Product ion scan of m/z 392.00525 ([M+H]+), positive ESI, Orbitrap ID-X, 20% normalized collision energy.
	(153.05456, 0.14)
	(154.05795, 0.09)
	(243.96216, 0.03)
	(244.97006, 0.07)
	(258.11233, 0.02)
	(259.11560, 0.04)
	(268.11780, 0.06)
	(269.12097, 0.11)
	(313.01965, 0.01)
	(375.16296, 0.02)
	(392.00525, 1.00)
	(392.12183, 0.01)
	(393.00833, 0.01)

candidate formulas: C14H15Cl2N3O2S2 (-0.8 ppm), C15H10ClF3NO4P (-2.1 ppm), C10H13ClF2N3O5PS (+2.5 ppm); 101 CHNOPSFCl formulas within 5 ppm
formula: C14H15Cl2N3O2S2
rdbe: 8
smiles: CS(=O)(=O)N1CCN(c2nc(-c3ccc(Cl)cc3Cl)cs2)CC1
name: 1-[4-(2,4-dichlorophenyl)-1,3-thiazol-2-yl]-4-(methylsulfonyl)piperazine
